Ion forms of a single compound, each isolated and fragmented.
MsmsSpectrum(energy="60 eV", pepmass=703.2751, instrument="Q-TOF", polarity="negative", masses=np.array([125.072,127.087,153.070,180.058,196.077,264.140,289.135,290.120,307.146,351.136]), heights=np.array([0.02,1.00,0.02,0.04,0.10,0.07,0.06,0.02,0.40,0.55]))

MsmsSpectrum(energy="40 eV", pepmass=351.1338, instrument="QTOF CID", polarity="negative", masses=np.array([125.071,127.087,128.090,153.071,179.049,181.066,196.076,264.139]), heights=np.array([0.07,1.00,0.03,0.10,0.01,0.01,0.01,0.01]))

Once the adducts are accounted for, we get 352.1412 from 703.2751 as [2M-H]-, 352.1411 from 351.1338 as [M-H]-.
Formula: C20H20N2O4
Fragments: from the [2M-H]- precursor, 351.136 C20H19N2O4-; 307.146 C19H19N2O2-; 264.140 C18H18NO-; 196.077 C13H10NO-; 127.087 C6H11N2O-
Smiles: NC(=O)C1CCN(C(=O)c2ccccc2-c2ccccc2C(=O)O)CC1
